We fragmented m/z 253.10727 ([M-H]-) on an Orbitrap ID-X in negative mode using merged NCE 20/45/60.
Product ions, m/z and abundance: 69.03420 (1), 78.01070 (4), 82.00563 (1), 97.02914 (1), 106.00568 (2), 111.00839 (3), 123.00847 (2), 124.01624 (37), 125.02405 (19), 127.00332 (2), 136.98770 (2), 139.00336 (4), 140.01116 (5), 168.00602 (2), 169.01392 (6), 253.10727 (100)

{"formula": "C13H18O5", "name": "Hexyl gallate", "smiles": "CCCCCCOC(=O)c1cc(O)c(O)c(O)c1"}
